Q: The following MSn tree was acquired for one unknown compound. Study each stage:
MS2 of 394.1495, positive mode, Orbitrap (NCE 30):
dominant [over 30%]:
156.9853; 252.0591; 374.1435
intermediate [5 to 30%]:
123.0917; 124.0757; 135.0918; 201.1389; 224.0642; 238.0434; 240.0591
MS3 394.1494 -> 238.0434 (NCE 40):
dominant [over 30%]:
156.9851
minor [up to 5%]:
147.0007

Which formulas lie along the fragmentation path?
C20H23ClF2N3O+ -(C8H13FN2)-> C12H10ClFNO+
Question: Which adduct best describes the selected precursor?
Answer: [M+H]+
Question: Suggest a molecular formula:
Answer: C20H22ClF2N3O
Question: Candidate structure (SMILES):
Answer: Cc1ccc(CNCC2(F)CCN(C(=O)c3ccc(F)c(Cl)c3)CC2)nc1
Question: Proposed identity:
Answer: Befiradol
